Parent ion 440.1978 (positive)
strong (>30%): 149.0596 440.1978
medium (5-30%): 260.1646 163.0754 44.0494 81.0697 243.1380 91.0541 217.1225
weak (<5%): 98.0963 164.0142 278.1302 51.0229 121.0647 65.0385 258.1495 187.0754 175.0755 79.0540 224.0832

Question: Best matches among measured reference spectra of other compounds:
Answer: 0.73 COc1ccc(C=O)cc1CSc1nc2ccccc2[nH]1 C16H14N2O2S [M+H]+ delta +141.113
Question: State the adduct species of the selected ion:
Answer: [M+H]+
Question: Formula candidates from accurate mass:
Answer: C22H28F3N3OS (0.0 ppm), C24H26FN3O4 (-0.5 ppm), C18H35FN3O2PS2 (+2.9 ppm); 74 CHNOPSFCl formulas within 5 ppm
Question: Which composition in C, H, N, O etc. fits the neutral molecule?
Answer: C24H26FN3O4
Question: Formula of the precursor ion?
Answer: C24H27FN3O4+
Question: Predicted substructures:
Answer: amide; urea; benzene ring; aryl fluoride
Question: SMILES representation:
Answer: CC1c2cc3c(cc2C2(CCCC2)CN1C(=O)Nc1ccc(F)c(C(N)=O)c1)OCCO3
Question: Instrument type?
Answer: Orbitrap ID-X, MSn scans merged into one pseudo-MS2
Question: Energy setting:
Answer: stepped or merged NCE 15/20/30/40/60
